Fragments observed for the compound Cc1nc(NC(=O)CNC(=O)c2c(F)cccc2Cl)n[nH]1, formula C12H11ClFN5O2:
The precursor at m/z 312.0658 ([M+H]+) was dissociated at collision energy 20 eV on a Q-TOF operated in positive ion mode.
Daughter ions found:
312.065:129 294.056:47 266.060:65 255.044:35 214.007:129 186.012:172 156.985:298 139.062:31 111.067:47 99.067:999
CCS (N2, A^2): 168.6
